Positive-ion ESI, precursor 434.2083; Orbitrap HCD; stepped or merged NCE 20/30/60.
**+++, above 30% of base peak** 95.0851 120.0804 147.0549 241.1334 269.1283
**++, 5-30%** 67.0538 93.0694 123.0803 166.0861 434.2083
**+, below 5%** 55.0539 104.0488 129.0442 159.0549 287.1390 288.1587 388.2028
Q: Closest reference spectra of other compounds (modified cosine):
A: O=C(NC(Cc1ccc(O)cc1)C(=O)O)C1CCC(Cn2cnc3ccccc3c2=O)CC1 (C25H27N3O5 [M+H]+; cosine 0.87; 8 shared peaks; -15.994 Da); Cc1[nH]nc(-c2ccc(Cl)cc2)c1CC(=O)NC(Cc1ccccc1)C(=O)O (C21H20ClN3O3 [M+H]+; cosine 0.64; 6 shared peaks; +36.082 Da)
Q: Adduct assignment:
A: [M+H]+
Q: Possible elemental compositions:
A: C15H36N3O7PS (-0.3 ppm), C21H34F2NO2PS (-1.3 ppm), C25H27N3O4 (+2.0 ppm), C13H31N5O11 (-2.3 ppm), C25H27F4NO (-4.3 ppm); 62 CHNOPSFCl formulas within 5 ppm
Q: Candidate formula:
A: C25H27N3O4
Q: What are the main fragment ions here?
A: 241.1334 C15H17N2O+; 147.0549 C8H7N2O+; 95.0851 C7H11+
Q: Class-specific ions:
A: 120.0804 = phenylalanine immonium
Q: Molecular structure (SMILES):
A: O=C(NC(Cc1ccccc1)C(=O)O)C1CCC(Cn2cnc3ccccc3c2=O)CC1
